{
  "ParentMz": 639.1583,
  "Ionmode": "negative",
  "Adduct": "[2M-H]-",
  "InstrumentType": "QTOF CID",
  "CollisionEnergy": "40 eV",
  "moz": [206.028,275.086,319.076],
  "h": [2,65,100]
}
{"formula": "C15H16N2O4S", "smiles": "n1cc(C)cc2cccc(S(=O)(=O)N3CCC(C(=O)O)C3)c12"}
